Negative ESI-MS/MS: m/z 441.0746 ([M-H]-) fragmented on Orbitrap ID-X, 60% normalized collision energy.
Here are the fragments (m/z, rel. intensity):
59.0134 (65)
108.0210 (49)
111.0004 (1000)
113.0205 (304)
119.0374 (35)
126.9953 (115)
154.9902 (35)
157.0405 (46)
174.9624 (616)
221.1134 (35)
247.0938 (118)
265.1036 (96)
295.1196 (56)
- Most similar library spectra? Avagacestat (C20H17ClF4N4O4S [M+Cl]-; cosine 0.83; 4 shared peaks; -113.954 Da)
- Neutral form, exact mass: 442.0817
- Which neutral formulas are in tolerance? C21H21ClF2O4S (+0.4 ppm), C23H12F2N6S (+1.5 ppm), C17H15ClN10OS (-4.7 ppm); 177 CHNOPSFCl formulas within 5 ppm
- Neutral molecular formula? C21H21ClF2O4S
- What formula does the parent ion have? C21H20ClF2O4S-
- Inferred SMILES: O=C(O)CCC1CCC(c2cc(F)ccc2F)(S(=O)(=O)c2ccc(Cl)cc2)CC1
